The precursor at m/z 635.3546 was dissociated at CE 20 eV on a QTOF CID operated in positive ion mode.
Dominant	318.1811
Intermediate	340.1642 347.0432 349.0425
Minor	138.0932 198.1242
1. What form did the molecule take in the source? [2M+H]+
2. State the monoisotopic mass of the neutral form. 317.1739
3. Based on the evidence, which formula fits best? C17H23N3O3
4. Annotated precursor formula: C34H47N6O6+
5. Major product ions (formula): 318.1811 C17H24N3O3+
6. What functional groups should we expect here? alcohol; urea; benzene ring
7. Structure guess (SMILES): Cc1noc(C)c1C(C)CNC(=O)NC(CO)c1ccccc1
